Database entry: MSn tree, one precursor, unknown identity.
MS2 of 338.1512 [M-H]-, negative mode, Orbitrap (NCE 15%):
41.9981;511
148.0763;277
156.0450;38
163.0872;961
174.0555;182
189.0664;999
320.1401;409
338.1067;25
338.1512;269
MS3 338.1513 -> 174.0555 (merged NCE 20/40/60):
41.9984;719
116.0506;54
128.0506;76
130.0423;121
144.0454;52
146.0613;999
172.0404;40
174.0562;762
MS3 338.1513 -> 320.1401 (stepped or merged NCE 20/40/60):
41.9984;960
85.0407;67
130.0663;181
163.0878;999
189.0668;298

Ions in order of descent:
C19H20N3O3- -(C9H12N2O)-> C10H8NO2-
C19H20N3O3- -(H2O)-> C19H18N3O2-
Formula	C19H21N3O3
Smiles	O=C(NCCNC(=O)c1ccccc1)NC1c2ccccc2CC1O
